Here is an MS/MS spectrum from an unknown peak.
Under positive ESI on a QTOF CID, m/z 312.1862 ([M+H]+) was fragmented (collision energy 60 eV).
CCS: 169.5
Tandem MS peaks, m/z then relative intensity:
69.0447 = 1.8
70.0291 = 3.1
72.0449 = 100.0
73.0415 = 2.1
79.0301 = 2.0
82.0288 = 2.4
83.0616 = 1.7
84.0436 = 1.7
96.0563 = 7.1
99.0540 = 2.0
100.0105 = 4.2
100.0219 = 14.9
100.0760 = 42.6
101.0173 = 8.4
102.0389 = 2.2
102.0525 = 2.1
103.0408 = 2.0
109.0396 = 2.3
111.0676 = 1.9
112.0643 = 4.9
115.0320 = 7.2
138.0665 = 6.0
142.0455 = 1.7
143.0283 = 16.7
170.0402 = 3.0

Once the [M+H]+ adduct is accounted for, M = 312.1862 - 1.0073 = 311.1789 Da.
Even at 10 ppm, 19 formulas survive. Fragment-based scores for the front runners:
C11H26FN5O2S -0.6 ppm, 83%
C14H25N5OS +3.0 ppm, 97%
C11H23F2N5O3 +6.5 ppm, 86%
Fragment-based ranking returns C14H25N5OS; error = +3.0 ppm, RDBE = 5.
The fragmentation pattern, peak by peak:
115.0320 C4H7N2S+, loss of C10H19N3O
100.0760 C5H10NO+, loss of C9H16N4S
72.0449 C3H6NO+, loss of C11H20N4S
70.0291 C3H4NO+, loss of C11H22N4S
Explained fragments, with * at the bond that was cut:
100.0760 *C(=O)N(CC)CC
Confirmed: CCN(CC)C(=O)N1CCN(c2nc(C(C)C)ns2)CC1 (C14H25N5OS).
Positional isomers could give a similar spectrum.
